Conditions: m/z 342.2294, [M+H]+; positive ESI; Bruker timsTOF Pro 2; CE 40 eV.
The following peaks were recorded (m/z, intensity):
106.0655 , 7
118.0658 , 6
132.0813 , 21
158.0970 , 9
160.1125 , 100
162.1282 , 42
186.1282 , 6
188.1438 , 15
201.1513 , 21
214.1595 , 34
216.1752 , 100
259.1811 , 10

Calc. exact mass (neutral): 341.2216. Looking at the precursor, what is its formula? C19H28N5O+. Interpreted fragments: 216.1752 C15H22N+; 214.1595 C15H20N+; 162.1282 C11H16N+; 160.1125 C11H14N+; 132.0813 C9H10N+. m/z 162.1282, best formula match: C11H16N+. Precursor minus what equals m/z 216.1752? C4H6N4O. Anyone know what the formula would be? C19H27N5O. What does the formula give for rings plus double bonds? 9. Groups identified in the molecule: amide; aniline nitrogen; benzene ring; piperidine. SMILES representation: Cc1n[nH]nc1C(=O)NC1CCN(c2ccc(C(C)(C)C)cc2)CC1.
